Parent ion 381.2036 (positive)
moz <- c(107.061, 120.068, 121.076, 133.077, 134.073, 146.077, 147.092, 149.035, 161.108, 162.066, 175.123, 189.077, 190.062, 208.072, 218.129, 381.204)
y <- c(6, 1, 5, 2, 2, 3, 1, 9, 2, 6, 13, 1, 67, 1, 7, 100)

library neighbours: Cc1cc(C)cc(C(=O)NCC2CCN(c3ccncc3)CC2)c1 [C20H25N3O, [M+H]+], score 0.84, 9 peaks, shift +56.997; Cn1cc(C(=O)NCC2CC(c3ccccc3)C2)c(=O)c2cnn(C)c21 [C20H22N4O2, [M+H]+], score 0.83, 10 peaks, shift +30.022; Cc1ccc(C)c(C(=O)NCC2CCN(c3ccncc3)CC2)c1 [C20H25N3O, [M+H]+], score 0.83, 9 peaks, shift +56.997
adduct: [M+H]+
neutral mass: 380.1961
candidate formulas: C20H24N6O2 (+0.7 ppm), C21H33O2PS (+6.4 ppm), C11H27F3N6O5 (-8.4 ppm); 65 CHNOPSFCl formulas within 10 ppm
formula: C20H24N6O2
fragments: 218.129 C12H16N3O+, 190.062 C9H8N3O2+, 175.123 C11H15N2+, 162.066 C8H8N3O+, 107.061 C6H7N2+
groups: amide, pyridine, piperidine, pyrazole
smiles: Cn1cc(C(=O)NCC2CCN(c3ccncc3)CC2)c(=O)c2cnn(C)c21
instrument: Bruker timsTOF Pro 2
collision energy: stepped 20/40/60 eV
ccs: 195.3
